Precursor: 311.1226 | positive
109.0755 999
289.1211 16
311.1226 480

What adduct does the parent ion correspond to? [M+H]+
Formula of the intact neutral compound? C13H13F3N6
What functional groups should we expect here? pyrazole; trifluoromethyl
Identify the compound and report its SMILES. Cn1cc(CCNc2nccn3nc(C(F)(F)F)cc23)cn1
Instrument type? Orbitrap ID-X
Collision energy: NCE 20%
